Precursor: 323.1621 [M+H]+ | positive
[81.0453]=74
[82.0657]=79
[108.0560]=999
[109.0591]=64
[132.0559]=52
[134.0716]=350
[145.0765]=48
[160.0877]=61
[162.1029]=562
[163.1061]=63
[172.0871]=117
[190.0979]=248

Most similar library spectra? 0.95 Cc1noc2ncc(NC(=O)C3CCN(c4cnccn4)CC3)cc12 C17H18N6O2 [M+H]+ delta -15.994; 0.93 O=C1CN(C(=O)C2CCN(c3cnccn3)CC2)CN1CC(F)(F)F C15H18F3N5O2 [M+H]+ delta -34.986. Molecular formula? C17H18N6O. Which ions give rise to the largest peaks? 190.0979 C10H12N3O+; 172.0871 C10H10N3+; 162.1029 C9H12N3+; 134.0716 C7H8N3+; 108.0560 C5H6N3+. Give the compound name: N-(1H-indazol-5-yl)-1-(pyrazin-2-yl)piperidine-4-carboxamide. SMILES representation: O=C(Nc1ccc2[nH]ncc2c1)C1CCN(c2cnccn2)CC1. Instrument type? Bruker timsTOF Pro 2. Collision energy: 40 eV. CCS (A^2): 181.6.
